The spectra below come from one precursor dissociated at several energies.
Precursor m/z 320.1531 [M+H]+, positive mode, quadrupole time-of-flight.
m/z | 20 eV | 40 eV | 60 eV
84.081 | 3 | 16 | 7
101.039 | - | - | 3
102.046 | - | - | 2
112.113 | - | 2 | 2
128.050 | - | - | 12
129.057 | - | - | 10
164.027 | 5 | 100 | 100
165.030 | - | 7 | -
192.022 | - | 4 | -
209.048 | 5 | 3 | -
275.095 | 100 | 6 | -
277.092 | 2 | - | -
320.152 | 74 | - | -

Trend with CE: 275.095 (C15H16ClN2O+) dominant early, 164.027 (C9H7ClN+) dominant late.
{"fragments": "275.095 C15H16ClN2O+; 164.027 C9H7ClN+; 129.057 C9H7N+; 128.050 C9H6N+; 84.081 C5H10N+", "formula": "C17H22ClN3O", "smiles": "CN(C)C1CCCC1NC(=O)Cc1c[nH]c2ccc(Cl)cc12", "name": "2-(5-chloro-1H-indol-3-yl)-N-[(1R,2R)-2-(dimethylamino)cyclopentyl]acetamide"}
